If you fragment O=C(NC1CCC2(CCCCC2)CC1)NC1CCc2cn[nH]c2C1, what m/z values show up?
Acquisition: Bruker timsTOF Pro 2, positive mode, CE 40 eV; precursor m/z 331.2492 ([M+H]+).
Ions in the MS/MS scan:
| m/z | rel. int. |
|---|---|
| 211.1816 | 2 |
| 168.1756 | 4 |
| 164.0826 | 12 |
| 151.1490 | 7 |
| 121.0771 | 100 |
| 109.1019 | 7 |
| 95.0866 | 32 |
| 94.0663 | 4 |
| 81.0708 | 6 |
